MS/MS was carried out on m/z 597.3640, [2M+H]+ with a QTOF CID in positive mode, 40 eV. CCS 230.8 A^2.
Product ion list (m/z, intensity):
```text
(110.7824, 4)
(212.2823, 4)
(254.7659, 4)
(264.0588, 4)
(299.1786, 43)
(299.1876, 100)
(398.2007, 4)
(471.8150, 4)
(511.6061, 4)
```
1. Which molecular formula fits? C17H22N4O
